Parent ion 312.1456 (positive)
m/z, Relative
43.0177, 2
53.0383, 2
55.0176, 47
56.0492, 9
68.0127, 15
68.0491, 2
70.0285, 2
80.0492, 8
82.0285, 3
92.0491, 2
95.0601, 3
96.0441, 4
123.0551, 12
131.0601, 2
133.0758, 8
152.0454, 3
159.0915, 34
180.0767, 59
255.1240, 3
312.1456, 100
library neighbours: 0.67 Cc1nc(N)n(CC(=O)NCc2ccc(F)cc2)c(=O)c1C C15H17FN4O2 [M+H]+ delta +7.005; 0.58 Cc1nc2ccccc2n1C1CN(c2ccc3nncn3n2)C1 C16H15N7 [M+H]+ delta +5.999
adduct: [M+H]+
candidate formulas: C16H17N5O2 (+0.3 ppm), C8H19ClFN9O (-0.6 ppm), C11H18ClN9 (+3.1 ppm); 14 CHNOPSFCl formulas within 5 ppm
formula: C16H17N5O2
rdbe: 11
smiles: c1cccc2nc(C)n(C3CN(c4cc(=O)n(C)c(=O)[nH]4)C3)c12
instrument: Orbitrap ID-X
collision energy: NCE 20/30/60 merged
